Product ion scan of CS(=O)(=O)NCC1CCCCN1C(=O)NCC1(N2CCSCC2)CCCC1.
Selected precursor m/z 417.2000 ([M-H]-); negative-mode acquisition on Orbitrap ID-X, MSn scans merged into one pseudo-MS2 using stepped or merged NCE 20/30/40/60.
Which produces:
>30%: 191.0860 [C7H15N2O2S-]. 5-30%: 64.9702 [HO2S-],91.9812 [CH2NO2S-],63.9624 [O2S-],78.9858 [CH3O2S-],93.9968 [CH4NO2S-].
